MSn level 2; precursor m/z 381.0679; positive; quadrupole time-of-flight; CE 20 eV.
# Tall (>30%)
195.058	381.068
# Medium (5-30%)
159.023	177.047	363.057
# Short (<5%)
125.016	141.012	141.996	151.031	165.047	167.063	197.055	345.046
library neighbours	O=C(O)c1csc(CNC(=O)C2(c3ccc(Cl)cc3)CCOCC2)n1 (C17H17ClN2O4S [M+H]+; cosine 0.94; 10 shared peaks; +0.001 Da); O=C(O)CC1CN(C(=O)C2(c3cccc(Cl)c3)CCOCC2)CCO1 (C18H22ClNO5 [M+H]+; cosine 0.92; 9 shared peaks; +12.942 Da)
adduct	[M+H]+
candidate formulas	C14H20O8S2 (+1.7 ppm), C17H17ClN2O4S (+2.3 ppm), C18H18ClFN2S2 (+5.9 ppm), C11H22Cl2N2O6S (+8.1 ppm); 188 CHNOPSFCl formulas within 10 ppm
formula	C17H17ClN2O4S
fragments	363.057 C17H16ClN2O3S+; 195.058 C11H12ClO+; 177.047 C11H10Cl+; 165.047 C10H10Cl+; 141.012 C5H5N2OS+
smiles	O=C(O)c1csc(CNC(=O)C2(c3cccc(Cl)c3)CCOCC2)n1
name	2-({[4-(3-chlorophenyl)oxan-4-yl]formamido}methyl)-1,3-thiazole-4-carboxylic acid
